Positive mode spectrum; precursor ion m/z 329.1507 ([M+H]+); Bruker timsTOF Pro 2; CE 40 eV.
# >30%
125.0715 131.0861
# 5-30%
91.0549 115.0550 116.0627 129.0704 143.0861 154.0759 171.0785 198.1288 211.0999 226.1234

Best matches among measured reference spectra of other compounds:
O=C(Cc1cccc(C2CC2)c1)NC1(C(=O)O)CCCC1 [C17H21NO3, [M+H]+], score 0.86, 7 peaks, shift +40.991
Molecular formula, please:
C18H20N2O4
What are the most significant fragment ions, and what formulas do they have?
131.0861 C10H11+; 125.0715 C6H9N2O+; 91.0549 C7H7+
Translate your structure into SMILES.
Cc1cccc(C2(C(=O)OCc3cc(=O)n(C)c(=O)n3C)CC2)c1
